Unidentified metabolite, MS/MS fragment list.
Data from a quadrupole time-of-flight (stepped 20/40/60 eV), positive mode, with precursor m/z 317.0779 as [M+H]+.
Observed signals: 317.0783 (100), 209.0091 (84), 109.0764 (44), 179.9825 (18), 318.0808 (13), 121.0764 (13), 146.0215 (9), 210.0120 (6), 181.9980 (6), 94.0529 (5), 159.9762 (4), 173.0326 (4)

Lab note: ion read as [M+H]+, so M = 317.0779 - 1.0073 = 316.0706 Da.
Neutral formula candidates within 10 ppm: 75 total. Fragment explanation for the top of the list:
C8H18ClN4O5P +0.9 ppm, 84%
C13H12ClF3N4 +1.2 ppm, 90%
C9H13F4N4O2P -1.9 ppm, 90%
C10H13ClF4N4O -2.5 ppm, 86%
C9H14F2N2O8 -3.8 ppm, 85%
Parsimony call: C13H12ClF3N4 (+1.2 ppm, RDBE 8) beats C9H13F4N4O2P, which covers the fragments equally but needs more heteroatom kinds.
Interpreting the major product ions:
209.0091 C7H5ClF3N2+, loss of C6H8N2
181.9980 C6H4ClF3N+, loss of C7H9N3
179.9825 C6H2ClF3N+, loss of C7H11N3
173.0326 C7H4F3N2+, loss of C6H9ClN2
159.9762 C6HClF2N+, loss of C7H12FN3
146.0215 C6H3F3N+, loss of C7H10ClN3
121.0764 C7H9N2+, loss of C6H4ClF3N2
109.0764 C6H9N2+, loss of C7H4ClF3N2
94.0529 C5H6N2+, loss of C8H7ClF3N2
Matched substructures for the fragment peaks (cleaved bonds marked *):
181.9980 *c1ncc(C(F)(F)F)cc1Cl
179.9825 *c1ncc(C(F)(F)F)cc1Cl
146.0215 *c1cc(C(F)(F)F)cnc1*
121.0764 *CCc1c(C*)ncn1C
Best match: 3-chloro-2-{1-methyl-1H,4H,5H,6H,7H-imidazo[4,5-c]pyridin-5-yl}-5-(trifluoromethyl)pyridine (C13H12ClF3N4), SMILES Cn1cnc2c1CCN(c1ncc(C(F)(F)F)cc1Cl)C2
